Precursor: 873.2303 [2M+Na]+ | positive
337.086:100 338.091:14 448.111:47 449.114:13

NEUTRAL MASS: 425.1209
FORMULA: C22H20FN3O3S
INSTRUMENT: Bruker timsTOF Pro 2
COLLISION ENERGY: 60 eV
CCS: 284.2
